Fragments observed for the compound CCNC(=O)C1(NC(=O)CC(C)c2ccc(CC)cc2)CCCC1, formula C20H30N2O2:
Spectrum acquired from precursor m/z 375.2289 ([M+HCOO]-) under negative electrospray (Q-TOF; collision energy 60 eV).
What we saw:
(155.119,100) "C8H15N2O-"
(110.060,21) "C6H8NO-"
(82.065,8) "C5H8N-"
(138.091,6) "C8H12NO-"
CCS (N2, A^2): 195.6
